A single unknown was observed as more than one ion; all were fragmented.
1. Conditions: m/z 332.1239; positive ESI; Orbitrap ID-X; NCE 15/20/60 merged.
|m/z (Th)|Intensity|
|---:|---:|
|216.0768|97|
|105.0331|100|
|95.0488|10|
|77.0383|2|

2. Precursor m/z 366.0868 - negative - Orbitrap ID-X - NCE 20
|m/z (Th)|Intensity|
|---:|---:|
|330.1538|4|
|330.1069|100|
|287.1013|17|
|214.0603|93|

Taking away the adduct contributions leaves 331.1166 from 332.1239 as [M+H]+; 331.1174 from 366.0868 as [M+Cl]-.
1. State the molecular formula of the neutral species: C16H17N3O5
2. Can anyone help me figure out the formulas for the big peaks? from the [M+H]+ precursor, 216.0768 C11H10N3O2+; 105.0331 C7H5O+
3. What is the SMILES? C1C(O)C(CO)OC1n1ccc(NC(=O)c2ccccc2)nc1=O
4. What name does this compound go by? N4-Benzoyl-2'-deoxycytidine
